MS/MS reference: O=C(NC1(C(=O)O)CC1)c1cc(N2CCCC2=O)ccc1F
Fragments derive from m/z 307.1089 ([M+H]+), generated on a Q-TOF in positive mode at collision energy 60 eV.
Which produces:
83.030:26
103.055:25
109.045:37
122.041:71
123.048:50
130.065:42
133.045:16
135.048:47
150.035:100
150.071:24
178.067:80
206.062:22
CCS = 169.6
